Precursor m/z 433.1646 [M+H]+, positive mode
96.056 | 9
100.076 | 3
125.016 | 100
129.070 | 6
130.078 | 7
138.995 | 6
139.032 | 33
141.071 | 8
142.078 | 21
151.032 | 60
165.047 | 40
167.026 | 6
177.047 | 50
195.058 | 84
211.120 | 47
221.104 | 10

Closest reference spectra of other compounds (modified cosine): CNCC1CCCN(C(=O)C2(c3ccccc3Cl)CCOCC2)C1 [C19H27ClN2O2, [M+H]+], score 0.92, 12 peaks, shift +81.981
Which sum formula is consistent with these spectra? C21H25ClN4O4
Key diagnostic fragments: 125.016 = chlorobenzyl
Elucidated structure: O=C(Cn1ccc(NC(=O)C2(c3ccccc3Cl)CCOCC2)n1)N1CCOCC1
Instrument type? Bruker timsTOF Pro 2
Collision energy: 40 eV
Collision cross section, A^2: 207.9
